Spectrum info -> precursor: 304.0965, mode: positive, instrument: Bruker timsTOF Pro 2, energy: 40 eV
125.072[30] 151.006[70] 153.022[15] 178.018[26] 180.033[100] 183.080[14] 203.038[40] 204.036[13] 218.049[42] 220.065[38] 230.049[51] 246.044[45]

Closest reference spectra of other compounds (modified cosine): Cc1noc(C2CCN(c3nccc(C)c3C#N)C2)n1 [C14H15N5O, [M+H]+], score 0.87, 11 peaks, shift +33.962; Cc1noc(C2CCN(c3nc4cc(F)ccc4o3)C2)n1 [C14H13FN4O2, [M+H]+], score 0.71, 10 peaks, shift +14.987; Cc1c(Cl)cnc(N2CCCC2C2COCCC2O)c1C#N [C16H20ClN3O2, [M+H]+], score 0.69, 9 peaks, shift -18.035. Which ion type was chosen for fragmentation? [M+H]+. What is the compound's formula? C14H14ClN5O. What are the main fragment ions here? 246.044 C12H9ClN3O+; 218.049 C11H9ClN3+; 203.038 C11H8ClN2+; 180.033 C8H7ClN3+; 151.006 C7H4ClN2+. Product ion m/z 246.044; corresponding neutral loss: C2H6N2. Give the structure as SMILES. c1(C#N)c(N2CCC(c3nc(C)no3)C2)ncc(Cl)c1C. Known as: 5-chloro-4-methyl-2-[3-(3-methyl-1,2,4-oxadiazol-5-yl)pyrrolidin-1-yl]pyridine-3-carbonitrile.
